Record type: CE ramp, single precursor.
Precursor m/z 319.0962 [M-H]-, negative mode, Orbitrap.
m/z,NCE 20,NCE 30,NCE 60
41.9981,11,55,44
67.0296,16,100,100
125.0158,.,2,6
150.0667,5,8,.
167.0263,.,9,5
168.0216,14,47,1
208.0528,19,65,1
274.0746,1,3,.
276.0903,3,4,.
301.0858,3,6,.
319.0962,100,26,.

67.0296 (C3H3N2-) becomes the base peak at high energy, while 319.0962 (C15H16ClN4O2-) holds that role at low energy.
What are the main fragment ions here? 208.0528 C11H11ClNO-; 168.0216 C8H7ClNO-; 67.0296 C3H3N2-; 41.9981 CNO-. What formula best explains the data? C15H17ClN4O2. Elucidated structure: Cc1cc(C(=O)NC(C)(Cn2cccn2)C(N)=O)ccc1Cl.
